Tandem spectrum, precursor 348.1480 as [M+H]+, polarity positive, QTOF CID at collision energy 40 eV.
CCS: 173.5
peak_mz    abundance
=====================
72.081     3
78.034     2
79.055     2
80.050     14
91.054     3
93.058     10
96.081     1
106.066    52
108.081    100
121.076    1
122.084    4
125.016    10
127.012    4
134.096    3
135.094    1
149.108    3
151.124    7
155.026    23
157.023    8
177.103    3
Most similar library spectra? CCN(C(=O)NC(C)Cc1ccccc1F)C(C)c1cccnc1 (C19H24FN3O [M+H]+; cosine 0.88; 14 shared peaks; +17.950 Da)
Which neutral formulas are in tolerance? C14H23FN3O4P (-0.9 ppm), C18H22ClN3O2 (+1.9 ppm), C10H26ClN5O4S (+3.8 ppm), C10H19FN9O2P (+6.9 ppm); 66 CHNOPSFCl formulas within 10 ppm
Based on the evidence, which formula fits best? C18H22ClN3O2
Can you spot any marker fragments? 125.016 = chlorobenzyl
Inferred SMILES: CCN(C(=O)NCc1ccc(Cl)cc1OC)C(C)c1cccnc1
